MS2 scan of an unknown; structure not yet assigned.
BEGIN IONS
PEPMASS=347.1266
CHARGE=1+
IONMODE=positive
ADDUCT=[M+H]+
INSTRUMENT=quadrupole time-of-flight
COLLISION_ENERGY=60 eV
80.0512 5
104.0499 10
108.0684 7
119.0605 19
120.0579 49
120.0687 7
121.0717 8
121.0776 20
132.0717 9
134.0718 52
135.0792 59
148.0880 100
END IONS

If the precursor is [M+H]+, then M = 347.1266 - 1.0073 = 346.1193 Da.
Formula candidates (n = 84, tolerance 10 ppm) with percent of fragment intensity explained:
C16H19N4O3P -0.4 ppm, 100%
C17H19ClN4O2 -1.0 ppm, 100%
C10H16ClFN10O +3.5 ppm, 100%
C17H19ClN4O2 and C16H19N4O3P tie on the fragments. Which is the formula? C17H19ClN4O2 (-1.0 ppm, RDBE 10).
Sub-formulas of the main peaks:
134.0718 C7H8N3+, loss of C10H12ClNO2
120.0687 C7H8N2+, loss of C10H12ClN2O2
119.0605 C7H7N2+, loss of C10H13ClN2O2
108.0684 C6H8N2+, loss of C11H12ClN2O2
104.0499 C7H6N+, loss of C10H14ClN3O2
80.0512 C5H6N+, loss of C12H14ClN3O2
Rough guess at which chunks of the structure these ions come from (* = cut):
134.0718 *N1CCc2cncnc2C1
120.0687 *CCc1cncnc1C*
119.0605 *CCc1cncnc1C*
Match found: C17H19ClN4O2 / O=C(CN1CCc2cncnc2C1)NCCOc1cccc(Cl)c1
